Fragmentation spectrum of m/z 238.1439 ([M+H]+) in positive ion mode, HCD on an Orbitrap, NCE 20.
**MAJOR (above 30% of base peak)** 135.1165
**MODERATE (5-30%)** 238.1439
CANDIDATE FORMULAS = C13H19NO3 (+0.5 ppm), C11H21F2NS (+1.5 ppm), C6H19N7OS (-2.3 ppm), C8H20ClN5O (+4.2 ppm), C7H20N5O2P (+4.9 ppm); 6 CHNOPSFCl formulas within 5 ppm
FORMULA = C13H19NO3
PRECURSOR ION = C13H20NO3+
FRAGMENTS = 135.1165 C10H15+
SMILES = O=C(O)CNC(=O)C12CC3CC(CC(C3)C1)C2
